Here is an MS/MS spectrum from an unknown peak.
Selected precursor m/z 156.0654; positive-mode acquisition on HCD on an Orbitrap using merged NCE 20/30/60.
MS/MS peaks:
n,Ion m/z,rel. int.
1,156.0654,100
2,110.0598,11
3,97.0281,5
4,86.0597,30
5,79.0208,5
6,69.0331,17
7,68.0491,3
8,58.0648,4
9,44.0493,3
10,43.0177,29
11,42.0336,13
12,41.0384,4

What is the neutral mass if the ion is [M+H]+? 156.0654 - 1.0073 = 155.0581 Da.
Searched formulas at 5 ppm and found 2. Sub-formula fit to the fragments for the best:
C5H11F2NS +0.6 ppm, 20%
C7H9NO3 -0.8 ppm, 96%
With C7H9NO3, the peak at m/z 43.0177 becomes C2H3O+; with C5H11F2NS it stays unassigned.
Fragment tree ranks C7H9NO3 first (-0.8 ppm, RDBE 4).
Fragment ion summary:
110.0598 C6H8NO+, loss of formic acid (or H2O + CO) (CH2O2)
43.0177 C2H3O+, loss of C5H7NO2
We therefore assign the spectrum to Cc1noc(C)c1CC(=O)O, a compound of formula C7H9NO3.
